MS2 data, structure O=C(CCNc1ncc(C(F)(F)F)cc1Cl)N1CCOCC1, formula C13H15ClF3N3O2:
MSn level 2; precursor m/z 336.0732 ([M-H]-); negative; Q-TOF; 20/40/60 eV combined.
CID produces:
112.001/0.03
128.071/0.06
159.017/0.07
174.986/0.03
194.994/1.00
336.074/0.40
